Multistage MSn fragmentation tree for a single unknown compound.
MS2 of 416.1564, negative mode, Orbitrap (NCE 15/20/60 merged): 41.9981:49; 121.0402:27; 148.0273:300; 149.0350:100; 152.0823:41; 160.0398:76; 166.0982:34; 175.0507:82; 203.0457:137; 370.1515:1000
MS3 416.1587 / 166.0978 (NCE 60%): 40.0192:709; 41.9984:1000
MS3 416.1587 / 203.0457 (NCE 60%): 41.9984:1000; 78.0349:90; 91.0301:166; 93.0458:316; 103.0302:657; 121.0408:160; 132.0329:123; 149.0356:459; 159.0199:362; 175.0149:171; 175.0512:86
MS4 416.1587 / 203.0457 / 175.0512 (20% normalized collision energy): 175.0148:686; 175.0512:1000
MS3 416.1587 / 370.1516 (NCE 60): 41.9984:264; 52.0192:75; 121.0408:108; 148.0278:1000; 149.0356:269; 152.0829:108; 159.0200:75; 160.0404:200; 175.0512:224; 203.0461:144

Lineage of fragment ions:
C19H22N5O6-, minus C11H10N2O5 gives C8H12N3O-
C19H22N5O6-, minus C9H15N3O3 gives C10H7N2O3-, minus CO gives C9H7N2O2-
C19H22N5O6-, minus CH2O2 gives C18H20N5O4-
1. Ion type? [M+HCOO]-
2. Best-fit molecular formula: C18H21N5O4
3. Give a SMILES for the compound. c12cc(NC(=O)N3CCC(c4nc(C)no4)CC3)ccc1OC(C)C(=O)N2
